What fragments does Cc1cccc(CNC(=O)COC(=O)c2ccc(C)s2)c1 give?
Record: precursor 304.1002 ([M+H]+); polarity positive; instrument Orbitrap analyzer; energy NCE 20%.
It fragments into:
abundant (above 30% of base peak): [125.005 [C6H5OS+]]
less abundant (5-30%): [105.070 [C8H9+], 183.011 [C8H7O3S+]]
